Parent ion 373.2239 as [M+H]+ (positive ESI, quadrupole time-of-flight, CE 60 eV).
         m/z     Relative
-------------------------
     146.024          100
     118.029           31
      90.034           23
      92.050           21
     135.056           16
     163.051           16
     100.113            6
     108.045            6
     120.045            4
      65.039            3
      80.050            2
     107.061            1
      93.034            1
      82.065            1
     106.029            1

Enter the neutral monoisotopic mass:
372.2161
Which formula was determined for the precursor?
C20H29N4O3+
Assign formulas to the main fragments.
146.024 C8H4NO2+, 135.056 C7H7N2O+, 118.029 C7H4NO+, 92.050 C6H6N+, 90.034 C6H4N+
How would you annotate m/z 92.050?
C6H6N+
If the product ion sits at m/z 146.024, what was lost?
C12H25N3O
Chemical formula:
C20H28N4O3
Ring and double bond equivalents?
9
Which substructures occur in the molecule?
amide; urea; benzene ring; piperidine
Proposed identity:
{3-[4-(3-methylpiperidine-1-carbonyl)piperidine-1-carbonyl]phenyl}urea
SMILES:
CC1CCCN(C(=O)C2CCN(C(=O)c3cccc(NC(N)=O)c3)CC2)C1
